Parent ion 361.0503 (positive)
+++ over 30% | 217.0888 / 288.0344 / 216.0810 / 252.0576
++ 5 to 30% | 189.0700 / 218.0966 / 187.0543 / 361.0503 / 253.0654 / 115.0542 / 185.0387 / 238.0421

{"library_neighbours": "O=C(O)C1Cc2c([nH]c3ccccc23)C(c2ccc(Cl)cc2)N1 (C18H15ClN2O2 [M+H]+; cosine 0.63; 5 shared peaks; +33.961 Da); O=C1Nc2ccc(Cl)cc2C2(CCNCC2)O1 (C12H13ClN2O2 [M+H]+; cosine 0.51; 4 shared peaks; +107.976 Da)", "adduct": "[M+H]+", "formula": "C18H14Cl2N2O2", "class": "Harmala alkaloids", "name": "GNF-Pf-4188", "smiles": "O=C(O)C1Cc2c([nH]c3ccccc23)C(c2ccc(Cl)cc2Cl)N1", "instrument": "Orbitrap ID-X, MSn scans merged into one pseudo-MS2", "collision_energy": "merged NCE 15/20/40/60"}
